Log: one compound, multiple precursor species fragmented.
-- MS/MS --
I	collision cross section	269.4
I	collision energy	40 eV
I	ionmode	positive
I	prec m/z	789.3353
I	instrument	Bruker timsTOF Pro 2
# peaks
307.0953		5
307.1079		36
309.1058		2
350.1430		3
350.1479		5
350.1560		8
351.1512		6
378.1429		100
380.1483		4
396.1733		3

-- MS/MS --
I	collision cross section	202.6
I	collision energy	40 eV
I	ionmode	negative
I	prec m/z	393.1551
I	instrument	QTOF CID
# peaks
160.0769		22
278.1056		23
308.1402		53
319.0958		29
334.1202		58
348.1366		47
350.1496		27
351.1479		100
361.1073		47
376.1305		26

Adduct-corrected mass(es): 394.1640 from 789.3353 as [2M+H]+, 394.1624 from 393.1551 as [M-H]-.
Q: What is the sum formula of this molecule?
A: C21H22N4O4
Q: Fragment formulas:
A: from the [2M+H]+ precursor, 378.1429 C21H20N3O4+; 350.1479 C20H20N3O3+; 307.1079 C18H15N2O3+
Q: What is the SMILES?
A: CC(=O)N1CCc2cc(C(=O)Nc3cccc(C(=O)N(C)CC(N)=O)c3)ccc21
Q: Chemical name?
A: 1-acetyl-N-{3-[(carbamoylmethyl)(methyl)carbamoyl]phenyl}-2,3-dihydro-1H-indole-5-carboxamide
